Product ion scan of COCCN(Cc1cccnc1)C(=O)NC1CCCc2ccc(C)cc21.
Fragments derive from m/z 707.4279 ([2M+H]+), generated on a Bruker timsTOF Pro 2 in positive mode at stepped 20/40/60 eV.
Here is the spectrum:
m/z = 94.066, rel_int = 3, label = C6H8N+
m/z = 135.092, rel_int = 2, label = C8H11N2+
m/z = 145.101, rel_int = 12, label = C11H13+
m/z = 167.118, rel_int = 15, label = C9H15N2O+
m/z = 210.123, rel_int = 4, label = C10H16N3O2+
m/z = 354.219, rel_int = 100, label = C21H28N3O2+
